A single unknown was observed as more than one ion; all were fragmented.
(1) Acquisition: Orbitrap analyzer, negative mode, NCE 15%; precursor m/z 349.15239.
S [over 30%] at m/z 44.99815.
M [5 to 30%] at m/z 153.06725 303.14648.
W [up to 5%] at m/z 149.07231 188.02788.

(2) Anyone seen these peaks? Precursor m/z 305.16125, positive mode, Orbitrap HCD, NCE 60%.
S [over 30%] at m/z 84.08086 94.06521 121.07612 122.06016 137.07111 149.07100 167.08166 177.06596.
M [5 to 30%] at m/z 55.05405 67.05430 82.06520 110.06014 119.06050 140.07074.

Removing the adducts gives 304.1542 from 349.15239 as [M+HCOO]-, 304.1540 from 305.16125 as [M+H]+.
Formula	C15H20N4O3
Fragments	from the [M+HCOO]- precursor, 303.14648 C15H19N4O3-; 153.06725 C7H9N2O2-; 149.07231 C8H9N2O-
Smiles	C(N)(=O)C1CCCCN1C(=O)Cn1cnc2c(c1=O)CCC2
